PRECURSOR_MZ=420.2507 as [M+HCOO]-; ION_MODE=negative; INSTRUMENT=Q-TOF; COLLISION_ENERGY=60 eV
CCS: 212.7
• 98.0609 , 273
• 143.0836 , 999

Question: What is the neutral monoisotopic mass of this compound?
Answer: 375.2522
Question: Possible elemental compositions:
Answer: C21H33N3O3 (+0.8 ppm), C19H35F2N3S (+1.4 ppm), C14H30FN9O2 (+4.9 ppm); 21 CHNOPSFCl formulas within 10 ppm
Question: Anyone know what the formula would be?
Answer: C21H33N3O3
Question: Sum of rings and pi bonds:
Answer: 7
Question: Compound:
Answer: N1-[2-(4-tert-butyl-2,6-dimethylphenyl)ethyl]-4-hydroxypiperidine-1,4-dicarboxamide
Question: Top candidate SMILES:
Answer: Cc1cc(C(C)(C)C)cc(C)c1CCNC(=O)N1CCC(O)(C(N)=O)CC1
